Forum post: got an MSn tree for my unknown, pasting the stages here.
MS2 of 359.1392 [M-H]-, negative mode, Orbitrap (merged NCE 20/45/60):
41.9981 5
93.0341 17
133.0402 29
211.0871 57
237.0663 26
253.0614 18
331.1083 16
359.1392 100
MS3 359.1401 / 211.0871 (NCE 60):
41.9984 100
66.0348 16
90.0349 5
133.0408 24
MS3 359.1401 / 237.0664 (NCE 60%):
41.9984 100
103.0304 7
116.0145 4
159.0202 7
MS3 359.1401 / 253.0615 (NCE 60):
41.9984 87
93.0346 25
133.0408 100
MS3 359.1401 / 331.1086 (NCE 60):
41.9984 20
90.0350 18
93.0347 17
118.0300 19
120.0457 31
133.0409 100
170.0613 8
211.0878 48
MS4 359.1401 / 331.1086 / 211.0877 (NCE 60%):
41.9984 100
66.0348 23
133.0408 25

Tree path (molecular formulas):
C22H19N2O3-, minus C9H8O2 gives C13H11N2O-
C22H19N2O3-, minus C8H10O gives C14H9N2O2-
C22H19N2O3-, minus C8H10 gives C14H9N2O3-
C22H19N2O3-, minus C2H4 gives C20H15N2O3-, minus C7H4O2 gives C13H11N2O-
Deduce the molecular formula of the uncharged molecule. C22H20N2O3
Structure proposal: CCOc1ccccc1C(=O)Nc1cccc(NC(=O)c2ccccc2)c1
